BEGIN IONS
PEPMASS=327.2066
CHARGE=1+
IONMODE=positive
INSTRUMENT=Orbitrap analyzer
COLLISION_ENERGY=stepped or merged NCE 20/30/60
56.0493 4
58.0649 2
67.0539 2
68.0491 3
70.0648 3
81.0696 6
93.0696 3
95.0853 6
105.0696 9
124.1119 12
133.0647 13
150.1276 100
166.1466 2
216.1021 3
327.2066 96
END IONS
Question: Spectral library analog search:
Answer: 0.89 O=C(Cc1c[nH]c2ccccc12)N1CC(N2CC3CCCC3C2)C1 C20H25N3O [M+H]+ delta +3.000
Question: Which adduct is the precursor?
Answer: [M+H]+
Question: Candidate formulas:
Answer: C20H26N2O2 (-0.3 ppm), C11H28FN6O2P (-0.7 ppm), C13H26N8S (-2.4 ppm); 13 CHNOPSFCl formulas within 5 ppm
Question: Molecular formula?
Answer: C20H26N2O2
Question: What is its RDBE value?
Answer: 9
Question: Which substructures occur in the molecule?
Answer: amide, tertiary amine, benzene ring, pyrrolidine
Question: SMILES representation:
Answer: O=C(C1CCc2ccccc2O1)N1CC(N2CC3CCCC3C2)C1
